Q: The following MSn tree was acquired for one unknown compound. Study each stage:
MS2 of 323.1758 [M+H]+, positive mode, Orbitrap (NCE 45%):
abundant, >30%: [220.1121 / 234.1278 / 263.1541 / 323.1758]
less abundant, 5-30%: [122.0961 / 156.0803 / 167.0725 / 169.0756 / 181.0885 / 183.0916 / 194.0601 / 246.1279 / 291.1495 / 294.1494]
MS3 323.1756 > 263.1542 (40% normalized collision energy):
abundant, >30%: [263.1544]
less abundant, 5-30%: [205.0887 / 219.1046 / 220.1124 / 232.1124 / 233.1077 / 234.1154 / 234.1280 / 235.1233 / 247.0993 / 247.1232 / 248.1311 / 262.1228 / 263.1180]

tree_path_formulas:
C20H23N2O2+ -(C2H4O2)-> C18H19N2+
{"formula": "C20H22N2O2", "smiles": "C1CN2CC(=CC)C3CC2C2=Nc4ccccc4C12C3C(=O)OC", "name": "Strictamine"}
